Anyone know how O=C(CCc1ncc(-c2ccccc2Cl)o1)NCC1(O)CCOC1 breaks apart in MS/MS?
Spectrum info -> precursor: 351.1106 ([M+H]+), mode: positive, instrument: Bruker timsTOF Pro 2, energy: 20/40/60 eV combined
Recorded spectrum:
351.1113 726 C17H20ClN2O4+
333.1010 424 C17H18ClN2O3+
252.0434 68
234.0327 999 C12H9ClNO2+
206.0378 84 C11H9ClNO+
192.0219 615 C10H7ClNO+
151.0317 72
138.9951 71
137.0162 980
116.0625 51
115.0552 44
102.0470 64
101.0396 48
83.0502 283 C5H7O+
CCS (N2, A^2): 188.7
